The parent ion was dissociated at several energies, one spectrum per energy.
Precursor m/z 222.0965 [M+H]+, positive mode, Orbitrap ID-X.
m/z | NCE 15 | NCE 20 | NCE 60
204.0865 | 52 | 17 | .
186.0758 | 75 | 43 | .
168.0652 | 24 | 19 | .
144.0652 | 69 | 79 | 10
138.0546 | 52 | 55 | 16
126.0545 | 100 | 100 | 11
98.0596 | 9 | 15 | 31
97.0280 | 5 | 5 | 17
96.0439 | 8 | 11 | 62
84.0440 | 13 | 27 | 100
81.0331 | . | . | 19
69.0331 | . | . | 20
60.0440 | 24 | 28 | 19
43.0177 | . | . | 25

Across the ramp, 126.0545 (C6H8NO2+) is the base peak at the low end and 84.0440 (C4H6NO+) at the high end.
Identify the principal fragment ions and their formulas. 204.0865 C8H14NO5+, 186.0758 C8H12NO4+, 168.0652 C8H10NO3+, 144.0652 C6H10NO3+, 138.0546 C7H8NO2+, 126.0545 C6H8NO2+, 98.0596 C5H8NO+, 97.0280 C5H5O2+
Formula: C8H15NO6
Ontology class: Organic oxygen compounds > Organooxygen compounds
Structure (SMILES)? O=C(C)NC(C=O)C(O)C(O)C(O)CO
